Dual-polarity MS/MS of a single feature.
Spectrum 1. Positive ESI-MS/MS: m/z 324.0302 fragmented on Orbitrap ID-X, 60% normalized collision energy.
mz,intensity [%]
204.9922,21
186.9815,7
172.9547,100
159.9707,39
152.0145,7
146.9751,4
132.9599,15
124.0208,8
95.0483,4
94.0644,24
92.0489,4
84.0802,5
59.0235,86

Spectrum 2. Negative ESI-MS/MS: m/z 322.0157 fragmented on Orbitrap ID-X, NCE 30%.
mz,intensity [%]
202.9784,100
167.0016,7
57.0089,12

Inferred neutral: 323.0229 from 324.0302 as [M+H]+, 323.0230 from 322.0157 as [M-H]-
Q: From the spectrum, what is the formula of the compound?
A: C14H11Cl2N3O2
Q: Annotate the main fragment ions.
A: from the [M+H]+ precursor, 204.9922 C7H7Cl2N2O+, 172.9547 C7H3Cl2O+, 92.0489 C6H6N+, 59.0235 CH3N2O+
Q: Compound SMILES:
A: O=C(NNC(=O)c1ccc(Cl)cc1Cl)Nc1ccccc1
